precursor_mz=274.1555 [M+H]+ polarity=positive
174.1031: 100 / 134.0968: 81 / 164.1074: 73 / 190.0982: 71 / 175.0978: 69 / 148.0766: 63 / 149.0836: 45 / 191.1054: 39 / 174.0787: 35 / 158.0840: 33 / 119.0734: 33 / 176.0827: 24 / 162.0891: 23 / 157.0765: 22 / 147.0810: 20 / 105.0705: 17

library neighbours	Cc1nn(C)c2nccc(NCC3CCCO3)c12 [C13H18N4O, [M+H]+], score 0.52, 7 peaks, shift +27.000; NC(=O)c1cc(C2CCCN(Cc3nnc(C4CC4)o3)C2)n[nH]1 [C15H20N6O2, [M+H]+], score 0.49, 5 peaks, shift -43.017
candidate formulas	C7H21ClFN7O (+0.8 ppm), C15H19N3O2 (+1.8 ppm), C9H21F2N3O4 (-6.5 ppm); 12 CHNOPSFCl formulas within 10 ppm
formula	C15H19N3O2
smiles	COc1c(C)ccc(NCc2noc(C3CC3)n2)c1C
instrument	Bruker timsTOF Pro 2
collision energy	40 eV
ccs	168.6
